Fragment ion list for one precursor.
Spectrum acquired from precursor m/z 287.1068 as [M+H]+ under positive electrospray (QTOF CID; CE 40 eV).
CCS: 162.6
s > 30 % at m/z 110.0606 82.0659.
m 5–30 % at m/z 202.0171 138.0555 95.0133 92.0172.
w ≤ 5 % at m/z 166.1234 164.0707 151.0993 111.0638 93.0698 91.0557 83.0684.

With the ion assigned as [M+H]+, the free molecule has mass 287.1068 - 1.0073 = 286.0995.
Taking C12H18N2O4S from the 41 candidates at 10 ppm (+2.8 ppm error, RDBE 5).
Reading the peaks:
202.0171 C7H8NO4S+, loss of C5H11N
138.0555 C7H8NO2+, loss of C5H11NO2S
110.0606 C6H8NO+, loss of C6H11NO3S
95.0133 C5H3O2+, loss of C7H16N2O2S
92.0172 C2H6NOS+, loss of C10H13NO3
82.0659 C5H8N+, loss of C7H11NO4S
The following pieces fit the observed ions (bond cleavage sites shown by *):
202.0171 *C(=O)c1ccc(S(=O)(=O)N(C)C)o1
138.0555 *CN(C)C(=O)c1ccc(*)o1
110.0606 *C(=O)N(C)CC(=C)C
95.0133 *C(=O)c1ccc(*)o1
Answer: 5-(dimethylsulfamoyl)-N-methyl-N-(2-methylprop-2-en-1-yl)furan-2-carboxamide; C12H18N2O4S; C=C(C)CN(C)C(=O)c1ccc(S(=O)(=O)N(C)C)o1
